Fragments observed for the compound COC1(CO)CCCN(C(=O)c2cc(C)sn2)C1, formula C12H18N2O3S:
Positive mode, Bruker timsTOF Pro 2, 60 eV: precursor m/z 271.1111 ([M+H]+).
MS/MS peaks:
69.975 : 13, 70.996 : 34, 80.050 : 2, 82.066 : 2, 82.983 : 2, 96.081 : 3, 98.006 : 100, 100.022 : 5, 110.060 : 7, 126.001 : 38
CCS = 156.7
